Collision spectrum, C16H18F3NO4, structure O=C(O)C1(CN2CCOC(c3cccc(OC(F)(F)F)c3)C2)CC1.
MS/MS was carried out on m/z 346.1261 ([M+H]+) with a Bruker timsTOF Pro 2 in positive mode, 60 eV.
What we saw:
strong (>30%): 103.0548 109.0455 115.0550 127.0548 130.0657 [C9H8N+] 175.0372 [C8H6F3O+] 214.0474 [C10H7F3NO+] 216.0637 [C10H9F3NO+] 230.0791 [C11H11F3NO+]
medium (5-30%): 77.0395 81.0341 91.0548 [C7H7+] 116.0499 117.0580 118.0655 [C8H8N+] 131.0727 [C9H9N+] 144.0815 189.0526 [C9H8F3O+] 201.0401 [C9H6F3NO+] 203.0552 [C9H8F3NO+]
CCS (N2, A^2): 179.2
